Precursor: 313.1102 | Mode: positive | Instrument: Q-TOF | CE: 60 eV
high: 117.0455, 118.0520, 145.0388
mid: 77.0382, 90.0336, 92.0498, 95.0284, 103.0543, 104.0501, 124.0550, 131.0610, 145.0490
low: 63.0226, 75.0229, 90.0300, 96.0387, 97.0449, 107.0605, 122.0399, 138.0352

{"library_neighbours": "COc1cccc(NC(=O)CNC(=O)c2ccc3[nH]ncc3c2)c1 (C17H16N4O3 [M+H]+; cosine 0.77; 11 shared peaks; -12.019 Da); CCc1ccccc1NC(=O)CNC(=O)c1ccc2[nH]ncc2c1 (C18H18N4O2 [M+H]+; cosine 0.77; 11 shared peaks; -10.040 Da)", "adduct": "[M+H]+", "neutral_mass": "312.1023", "formula": "C16H13FN4O2", "fragments": "145.0388 C8H5N2O+, 124.0550 C7H7FN+, 118.0520 C7H6N2+, 97.0449 C6H6F+, 95.0284 C6H4F+, 92.0498 C6H6N+, 90.0336 C6H4N+, 77.0382 C6H5+", "smiles": "O=C(CNC(=O)c1ccc2[nH]ncc2c1)Nc1cccc(F)c1"}
